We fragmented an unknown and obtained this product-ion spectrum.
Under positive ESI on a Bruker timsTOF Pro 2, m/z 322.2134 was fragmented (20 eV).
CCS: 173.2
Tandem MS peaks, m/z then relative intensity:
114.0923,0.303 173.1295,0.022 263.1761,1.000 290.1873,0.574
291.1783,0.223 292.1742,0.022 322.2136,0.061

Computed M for [M+H]+: 322.2134 - 1.0073 = 321.2061
Formula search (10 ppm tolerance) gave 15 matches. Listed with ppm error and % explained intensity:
C10H27N9OS +0.6 ppm, 89%
C14H28FN3O4 -0.8 ppm, 89%
C17H27N3O3 +2.7 ppm, 89%
C10H24FN9O2 +7.5 ppm, 90%
Parsimony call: C17H27N3O3 (+2.7 ppm, RDBE 6) beats C10H24FN9O2, which covers the fragments equally but needs more heteroatom kinds.
Fragment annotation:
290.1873 C16H24N3O2+, loss of methanol (CH4O)
263.1761 C15H23N2O2+, loss of C2H5NO
114.0923 C6H12NO+, loss of C11H16N2O2
The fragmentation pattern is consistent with CNC(=O)C1(COC)CCCN1C(=O)CC1(C#N)CCCCC1, formula C17H27N3O3.
